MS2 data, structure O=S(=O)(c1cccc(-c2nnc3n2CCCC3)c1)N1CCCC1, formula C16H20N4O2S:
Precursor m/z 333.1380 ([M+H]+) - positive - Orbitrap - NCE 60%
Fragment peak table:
70.0648,0.055
104.0491,0.021
171.0788,0.049
198.1022,0.110
199.1101,1.000
200.1180,0.038
216.1130,0.031
231.1002,0.065
